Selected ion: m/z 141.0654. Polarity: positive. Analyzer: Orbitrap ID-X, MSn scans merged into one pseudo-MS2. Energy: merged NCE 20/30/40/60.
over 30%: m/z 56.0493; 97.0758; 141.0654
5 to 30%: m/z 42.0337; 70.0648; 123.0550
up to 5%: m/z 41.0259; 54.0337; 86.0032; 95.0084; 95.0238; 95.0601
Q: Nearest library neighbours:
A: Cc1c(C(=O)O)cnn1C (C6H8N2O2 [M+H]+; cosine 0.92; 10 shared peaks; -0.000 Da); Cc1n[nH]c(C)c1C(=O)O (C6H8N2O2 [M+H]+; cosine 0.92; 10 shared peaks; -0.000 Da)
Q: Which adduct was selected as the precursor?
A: [M+H]+
Q: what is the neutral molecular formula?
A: C6H8N2O2
Q: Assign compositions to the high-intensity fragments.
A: 123.0550 C6H7N2O+, 97.0758 C5H9N2+
Q: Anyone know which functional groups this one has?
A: carboxylic acid, pyrazole
Q: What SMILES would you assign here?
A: Cc1cnn(C)c1C(=O)O
Q: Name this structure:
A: 1,4-dimethyl-1H-pyrazole-5-carboxylic acid
